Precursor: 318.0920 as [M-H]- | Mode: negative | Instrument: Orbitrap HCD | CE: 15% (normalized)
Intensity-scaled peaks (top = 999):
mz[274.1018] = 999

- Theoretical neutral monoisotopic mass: 319.0991
- What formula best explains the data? C15H17N3O3S
- Assigned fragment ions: 274.1018 C14H16N3OS-
- Please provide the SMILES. Cc1nc(C2CCN(C(=O)c3ccc[nH]3)CC2)sc1C(=O)O
